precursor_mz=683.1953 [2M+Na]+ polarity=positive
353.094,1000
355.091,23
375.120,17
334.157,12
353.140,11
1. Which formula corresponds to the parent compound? C17H18N2O3S
2. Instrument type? Bruker timsTOF Pro 2
3. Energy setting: stepped 20/40/60 eV
4. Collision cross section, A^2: 242.2
